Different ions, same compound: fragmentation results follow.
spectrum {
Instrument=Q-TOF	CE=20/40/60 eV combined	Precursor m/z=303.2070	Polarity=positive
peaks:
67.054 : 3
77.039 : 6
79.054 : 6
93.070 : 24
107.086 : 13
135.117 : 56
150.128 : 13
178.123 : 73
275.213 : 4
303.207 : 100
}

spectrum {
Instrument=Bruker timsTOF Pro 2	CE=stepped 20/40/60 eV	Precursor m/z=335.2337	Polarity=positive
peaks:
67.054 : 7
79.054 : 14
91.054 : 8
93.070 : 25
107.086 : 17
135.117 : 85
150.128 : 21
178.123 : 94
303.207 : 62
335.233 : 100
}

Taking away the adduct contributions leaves 334.2259 from 303.2070 as [M+H-CH3OH]+; 334.2264 from 335.2337 as [M+H]+.
FORMULA	C19H30N2O3
FRAGMENTS	from the [M+H]+ precursor, 303.207 C18H27N2O2+; 178.123 C11H16NO+; 150.128 C10H16N+; 135.117 C10H15+; 93.070 C7H9+
SMILES	COC(=O)C1(CNC(=O)N2CC3CC4CC(C3)CC2C4)CCCC1
